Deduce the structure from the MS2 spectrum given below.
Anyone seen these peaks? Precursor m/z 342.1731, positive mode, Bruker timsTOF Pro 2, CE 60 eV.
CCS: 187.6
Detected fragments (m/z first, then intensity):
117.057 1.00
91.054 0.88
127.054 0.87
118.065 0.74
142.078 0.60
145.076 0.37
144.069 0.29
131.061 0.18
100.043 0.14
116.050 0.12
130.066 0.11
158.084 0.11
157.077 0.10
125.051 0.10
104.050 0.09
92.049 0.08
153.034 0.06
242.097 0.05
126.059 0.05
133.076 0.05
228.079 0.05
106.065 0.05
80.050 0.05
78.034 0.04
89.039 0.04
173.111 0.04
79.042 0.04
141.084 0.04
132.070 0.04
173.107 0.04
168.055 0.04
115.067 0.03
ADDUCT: [M+H]+
FORMULA: C18H20FN5O
SMILES: CCc1ncnc(NC2CC(=O)N(C3CC3)C2c2cccnc2)c1F
